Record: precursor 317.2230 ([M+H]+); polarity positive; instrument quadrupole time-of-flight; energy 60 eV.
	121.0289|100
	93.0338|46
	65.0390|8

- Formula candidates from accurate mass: C12H28N8S (-0.1 ppm), C19H28N2O2 (+2.0 ppm), C9H26F2N8O2 (+3.3 ppm), C16H32N2O2S (-8.6 ppm), C14H26F2N6 (-9.4 ppm); 12 CHNOPSFCl formulas within 10 ppm
- Best-fit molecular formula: C19H28N2O2
- Determine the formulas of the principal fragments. 121.0289 C7H5O2+, 93.0338 C6H5O+, 65.0390 C5H5+
- Rings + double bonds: 7
- Structure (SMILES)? c1cc(OCC2CCCCC2)ccc1C(=O)NCC(N)C1CC1
